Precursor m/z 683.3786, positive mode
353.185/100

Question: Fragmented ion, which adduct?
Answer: [2M+Na]+
Question: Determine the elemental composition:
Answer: C19H26N2O3
Question: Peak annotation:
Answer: 353.185 C19H26N2NaO3+
Question: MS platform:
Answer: Bruker timsTOF Pro 2
Question: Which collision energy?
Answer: 20 eV
Question: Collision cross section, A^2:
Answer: 264.1
